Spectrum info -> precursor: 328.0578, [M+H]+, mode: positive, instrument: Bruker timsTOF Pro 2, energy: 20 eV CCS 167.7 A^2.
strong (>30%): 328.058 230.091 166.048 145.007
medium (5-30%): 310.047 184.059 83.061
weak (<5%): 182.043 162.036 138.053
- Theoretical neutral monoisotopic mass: 327.0501
- PRECURSOR_FORMULA: C10H13F3N3O4S+
- Major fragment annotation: 310.047 C10H11F3N3O3S+; 166.048 C6H7F3NO+; 138.053 C5H7F3N+; 83.061 C4H7N2+
- formula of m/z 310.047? C10H11F3N3O3S+
- Precursor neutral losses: H2O (water) to 310.047
- Give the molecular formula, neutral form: C10H12F3N3O4S
- Rings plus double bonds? 5
- What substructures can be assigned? carboxylic acid; sulfonamide; pyrrolidine; pyrazole; trifluoromethyl
- Give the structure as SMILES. Cc1[nH]ncc1S(=O)(=O)N1CC(C(=O)O)C(C(F)(F)F)C1
